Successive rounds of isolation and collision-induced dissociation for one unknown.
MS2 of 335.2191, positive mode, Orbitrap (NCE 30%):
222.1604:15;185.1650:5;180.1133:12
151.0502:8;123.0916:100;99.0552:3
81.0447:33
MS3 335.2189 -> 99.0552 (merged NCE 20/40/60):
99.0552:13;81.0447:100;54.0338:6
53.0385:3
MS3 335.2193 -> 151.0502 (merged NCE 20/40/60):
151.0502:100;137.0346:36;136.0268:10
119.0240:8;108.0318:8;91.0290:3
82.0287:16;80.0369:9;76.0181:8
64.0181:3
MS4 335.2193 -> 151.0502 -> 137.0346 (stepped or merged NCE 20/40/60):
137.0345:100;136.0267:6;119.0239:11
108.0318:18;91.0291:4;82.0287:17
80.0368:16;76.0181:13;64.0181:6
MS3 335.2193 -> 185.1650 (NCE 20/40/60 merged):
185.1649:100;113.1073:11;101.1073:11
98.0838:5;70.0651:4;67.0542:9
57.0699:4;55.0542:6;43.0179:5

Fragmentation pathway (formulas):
C16H27N6O2+ -(C9H20N4)-> C7H7N2O2+ -(CH2)-> C6H5N2O2+
- Anyone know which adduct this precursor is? [M+H]+
- Molecular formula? C16H26N6O2
- Give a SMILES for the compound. CCn1c(C2CC(OC)CN2Cc2ccnn2C(C)C)n[nH]c1=O
